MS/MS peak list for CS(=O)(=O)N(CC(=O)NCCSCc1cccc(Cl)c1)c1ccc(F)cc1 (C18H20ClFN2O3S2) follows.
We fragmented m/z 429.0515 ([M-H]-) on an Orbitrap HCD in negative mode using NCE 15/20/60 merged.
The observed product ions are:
63.9617:35 78.9851:100 109.0147:4 156.9871:41 193.0767:5 245.0382:3 271.0540:5 351.0713:10
